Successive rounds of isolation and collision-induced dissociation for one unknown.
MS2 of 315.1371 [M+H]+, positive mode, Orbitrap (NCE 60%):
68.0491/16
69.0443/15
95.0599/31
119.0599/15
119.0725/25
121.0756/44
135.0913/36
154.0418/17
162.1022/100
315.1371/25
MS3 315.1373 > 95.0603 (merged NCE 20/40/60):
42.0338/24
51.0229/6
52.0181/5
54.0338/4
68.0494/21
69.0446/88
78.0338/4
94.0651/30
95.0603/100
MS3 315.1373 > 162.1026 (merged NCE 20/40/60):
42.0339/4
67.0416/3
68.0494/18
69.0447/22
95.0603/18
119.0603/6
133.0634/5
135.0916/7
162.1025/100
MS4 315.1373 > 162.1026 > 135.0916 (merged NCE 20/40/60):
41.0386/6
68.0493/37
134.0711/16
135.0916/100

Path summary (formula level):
C17H20ClN4+ -(C8H8ClN)-> C9H12N3+ -(CHN)-> C8H11N2+
1. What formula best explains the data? C17H19ClN4
2. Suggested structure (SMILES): C1CC1c1nccc(N2CCN(c3ccc(Cl)cc3)CC2)n1
3. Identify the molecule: 4-[4-(4-chlorophenyl)piperazin-1-yl]-2-cyclopropylpyrimidine
